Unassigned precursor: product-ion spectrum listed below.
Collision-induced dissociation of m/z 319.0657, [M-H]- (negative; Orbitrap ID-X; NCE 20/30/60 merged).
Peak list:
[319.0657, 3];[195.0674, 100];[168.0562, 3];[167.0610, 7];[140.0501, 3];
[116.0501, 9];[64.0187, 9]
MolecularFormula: C17H12N4OS
Propose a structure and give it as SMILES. Oc1ccc(Sc2ccc3nnc(-c4ccccc4)n3n2)cc1
